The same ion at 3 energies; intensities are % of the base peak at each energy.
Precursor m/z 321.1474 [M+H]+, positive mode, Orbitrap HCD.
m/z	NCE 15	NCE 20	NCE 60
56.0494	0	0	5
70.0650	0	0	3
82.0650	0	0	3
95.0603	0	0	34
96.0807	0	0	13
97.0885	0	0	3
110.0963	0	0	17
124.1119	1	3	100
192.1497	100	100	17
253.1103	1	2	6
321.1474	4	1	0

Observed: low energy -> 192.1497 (C11H18N3+) base peak; high energy -> 124.1119 (C8H14N+) base peak.
- Candidate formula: C16H21ClN4O
- Common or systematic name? 3-chloro-4-({1-[2-(1H-pyrazol-1-yl)ethyl]piperidin-4-yl}methoxy)pyridine
- Identify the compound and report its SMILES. c1nccc(OCC2CCN(CCn3cccn3)CC2)c1Cl
